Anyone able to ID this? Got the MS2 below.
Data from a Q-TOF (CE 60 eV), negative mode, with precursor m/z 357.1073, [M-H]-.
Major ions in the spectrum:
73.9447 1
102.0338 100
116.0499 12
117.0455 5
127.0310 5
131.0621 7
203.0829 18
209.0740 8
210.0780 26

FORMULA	C16H17F3N2O4
GROUPS	carboxylic acid; amide; benzene ring; pyrrolidine; trifluoromethyl
SMILES	CC(=O)NCc1ccc(C(=O)N2CC(C(=O)O)C(C(F)(F)F)C2)cc1
NAME	(3S,4S)-1-[4-(acetamidomethyl)benzoyl]-4-(trifluoromethyl)pyrrolidine-3-carboxylic acid
